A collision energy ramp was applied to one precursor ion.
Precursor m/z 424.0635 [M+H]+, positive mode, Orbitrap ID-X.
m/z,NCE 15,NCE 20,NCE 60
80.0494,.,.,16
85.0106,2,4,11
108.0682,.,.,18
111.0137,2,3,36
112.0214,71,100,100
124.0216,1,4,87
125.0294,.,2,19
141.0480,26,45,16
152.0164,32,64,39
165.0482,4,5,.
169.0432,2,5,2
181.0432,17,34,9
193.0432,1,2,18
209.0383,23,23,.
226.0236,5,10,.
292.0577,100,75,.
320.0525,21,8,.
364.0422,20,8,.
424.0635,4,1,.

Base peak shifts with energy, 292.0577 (C13H14N3OS2+) first, then 112.0214 (C5H6NS+) at the top of the ramp.
Q: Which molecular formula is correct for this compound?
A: C17H17N3O6S2
Q: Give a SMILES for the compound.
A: CC(=O)OCC1=C(C(=O)O)N2C(=O)C(NC(=O)CSc3ccncc3)C2SC1
Q: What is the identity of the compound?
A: cephapirin
